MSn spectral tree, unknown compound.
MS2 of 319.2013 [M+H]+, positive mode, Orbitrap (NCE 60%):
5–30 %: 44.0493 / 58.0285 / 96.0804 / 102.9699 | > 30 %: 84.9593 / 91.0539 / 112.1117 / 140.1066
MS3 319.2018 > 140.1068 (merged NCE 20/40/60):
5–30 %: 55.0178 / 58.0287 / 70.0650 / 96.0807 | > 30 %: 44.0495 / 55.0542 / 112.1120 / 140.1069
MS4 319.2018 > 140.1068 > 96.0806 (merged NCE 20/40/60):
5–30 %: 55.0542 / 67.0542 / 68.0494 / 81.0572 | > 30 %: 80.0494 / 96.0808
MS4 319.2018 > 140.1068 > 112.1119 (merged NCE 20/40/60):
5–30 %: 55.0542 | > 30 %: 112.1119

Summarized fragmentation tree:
C18H27N2O3+ -(C10H13NO2)-> C8H14NO+ -(C2H4O)-> C6H10N+
C18H27N2O3+ -(C10H13NO2)-> C8H14NO+ -(CO)-> C7H14N+
- Formula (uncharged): C18H26N2O3
- SMILES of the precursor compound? CCOc1ccccc1CNC(=O)CN1CCCCCCC1=O
